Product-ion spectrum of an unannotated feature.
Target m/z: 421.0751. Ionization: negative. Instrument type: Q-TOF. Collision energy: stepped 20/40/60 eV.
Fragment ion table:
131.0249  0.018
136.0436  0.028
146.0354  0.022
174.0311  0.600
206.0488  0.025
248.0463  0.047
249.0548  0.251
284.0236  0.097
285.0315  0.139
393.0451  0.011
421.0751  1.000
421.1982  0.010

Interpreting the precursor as [M-H]- gives M = 421.0751 + 1.0073, i.e. 422.0824 Da.
Taking C18H19ClN4O4S from the 283 candidates at 10 ppm (+1.9 ppm error, RDBE 11).
Breaking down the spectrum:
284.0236 C14H7ClN3O2-, loss of C4H11NO2S
248.0463 C14H6N3O2-, loss of C4H12ClNO2S
174.0311 C8H4N3O2-, loss of C10H14ClNO2S
Substructure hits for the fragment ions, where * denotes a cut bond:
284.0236 *c1cc(C(=O)Nc2ccc3[nH]c(=O)[nH]c3c2)ccc1Cl
248.0463 *c1ccc(C(=O)Nc2ccc3[nH]c(=O)[nH]c3c2)cc1*
174.0311 *C(=O)Nc1ccc2[nH]c(=O)[nH]c2c1
Final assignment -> 4-chloro-3-(diethylsulfamoyl)-N-(2-oxo-2,3-dihydro-1H-1,3-benzodiazol-5-yl)benzamide, C18H19ClN4O4S, CCN(CC)S(=O)(=O)c1cc(C(=O)Nc2ccc3[nH]c(=O)[nH]c3c2)ccc1Cl
